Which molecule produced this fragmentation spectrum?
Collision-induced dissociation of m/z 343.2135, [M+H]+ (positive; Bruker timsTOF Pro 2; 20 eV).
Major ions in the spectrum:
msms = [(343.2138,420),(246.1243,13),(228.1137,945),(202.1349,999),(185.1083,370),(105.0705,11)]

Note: [M+H]+ assumed; M = 343.2135 - 1.0073 = 342.2062 Da.
Taking C19H26N4O2 from the 35 candidates at 10 ppm (+1.9 ppm error, RDBE 9).
Main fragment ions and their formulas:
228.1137 C13H14N3O+, loss of C6H13NO
202.1349 C12H16N3+, loss of C7H11NO2
185.1083 C12H13N2+, loss of C7H14N2O2
The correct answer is 1-(2-hydroxycyclohexyl)-3-{[1-(2-phenylethyl)-1H-imidazol-2-yl]methyl}urea, C19H26N4O2, SMILES O=C(NCc1nccn1CCc1ccccc1)NC1CCCCC1O.
